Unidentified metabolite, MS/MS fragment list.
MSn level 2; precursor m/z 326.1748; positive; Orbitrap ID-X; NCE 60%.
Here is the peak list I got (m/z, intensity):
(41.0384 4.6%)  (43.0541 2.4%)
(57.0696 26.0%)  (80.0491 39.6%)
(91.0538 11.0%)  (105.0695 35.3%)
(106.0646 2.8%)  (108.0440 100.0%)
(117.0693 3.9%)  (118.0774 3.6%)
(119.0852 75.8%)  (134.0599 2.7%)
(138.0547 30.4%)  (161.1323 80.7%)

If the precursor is [M+H]+, then M = 326.1748 - 1.0073 = 325.1675 Da.
Formula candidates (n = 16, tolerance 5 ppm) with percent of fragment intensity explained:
C20H23NO3 -0.8 ppm, 100%
C15H24ClN5O +1.8 ppm, 100%
C14H24N5O2P +2.3 ppm, 100%
C13H23N7OS -2.9 ppm, 100%
C13H20FN7O2 +3.9 ppm, 100%
Equal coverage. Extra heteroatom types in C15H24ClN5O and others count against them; C20H23NO3 stands (-0.8 ppm, RDBE 10).
Peak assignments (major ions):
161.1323 C12H17+, loss of C8H7NO3
119.0852 C9H11+, loss of C11H13NO3
108.0440 C6H6NO+, loss of C14H18O2
105.0695 C8H9+, loss of C12H15NO3
80.0491 C5H6N+, loss of C15H18O3
The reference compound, c12cc(NC(=O)C(C)c3ccc(CC(C)C)cc3)ccc1OCO2, has the formula C20H23NO3.
